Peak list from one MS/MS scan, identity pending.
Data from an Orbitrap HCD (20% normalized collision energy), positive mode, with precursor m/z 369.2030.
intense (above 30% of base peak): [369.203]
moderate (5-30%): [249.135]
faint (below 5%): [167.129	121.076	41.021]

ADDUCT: [M+H]+
PRECURSOR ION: C19H25N6O2+
FORMULA: C19H24N6O2
GROUPS: amide; lactam; pyridine; piperazine; imidazole
SMILES: CN1C(=O)CC(C(=O)N2CCN(c3nccn3C)CC2)C1c1cccnc1
